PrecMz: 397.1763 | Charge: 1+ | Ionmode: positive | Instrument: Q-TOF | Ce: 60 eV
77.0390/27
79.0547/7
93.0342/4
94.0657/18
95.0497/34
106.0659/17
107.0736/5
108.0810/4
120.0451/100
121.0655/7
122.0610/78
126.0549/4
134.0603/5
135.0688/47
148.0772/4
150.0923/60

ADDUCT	[M+H]+
CANDIDATE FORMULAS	C22H24N2O5 (+1.3 ppm), C18H30ClFO6 (-6.2 ppm), C22H25ClN4O (-6.7 ppm), C10H28ClF2N8O2P (-9.9 ppm); 115 CHNOPSFCl formulas within 10 ppm
FORMULA	C22H24N2O5
FRAGMENTS	150.0923 C9H12NO+, 122.0610 C7H8NO+, 120.0451 C7H6NO+
DIAGNOSTIC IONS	77.0390 = phenyl
SMILES	CCOc1ccccc1N1CC(C(=O)N2CCOc3cc(O)ccc3C2)CC1=O
